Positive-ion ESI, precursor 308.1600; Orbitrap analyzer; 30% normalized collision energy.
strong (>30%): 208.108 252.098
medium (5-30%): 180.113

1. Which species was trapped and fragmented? [M+H]+
2. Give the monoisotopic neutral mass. 307.1532
3. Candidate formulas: C10H22ClN7O2 (+1.2 ppm), C15H21N3O4 (-1.6 ppm), C10H21F4N3O3 (+2.7 ppm), C16H22FN3S (+2.9 ppm), C14H24F2NO2P (+4.7 ppm); 9 CHNOPSFCl formulas within 5 ppm
4. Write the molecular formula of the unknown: C15H21N3O4
5. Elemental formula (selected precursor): C15H22N3O4+
6. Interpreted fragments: 252.098 C11H14N3O4+, 208.108 C10H14N3O2+, 180.113 C9H14N3O+
7. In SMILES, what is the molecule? O=C1CN(C(=O)OC(C)(C)C)CCN1c1ccnc(OC)c1
8. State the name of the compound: Tert-butyl 4-(2-methoxypyridin-4-yl)-3-oxopiperazine-1-carboxylate
